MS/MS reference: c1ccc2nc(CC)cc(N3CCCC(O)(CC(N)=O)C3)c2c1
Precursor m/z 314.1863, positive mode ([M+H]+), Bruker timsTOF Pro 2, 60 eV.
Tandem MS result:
{"peakList": [[143.0733, 26], [157.0890, 31], [158.0924, 39], [170.0854, 24], [185.1079, 100], [197.1078, 29], [199.1233, 70], [211.1233, 23], [212.1304, 23], [255.1493, 70]]}
Ion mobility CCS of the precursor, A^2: 173.3
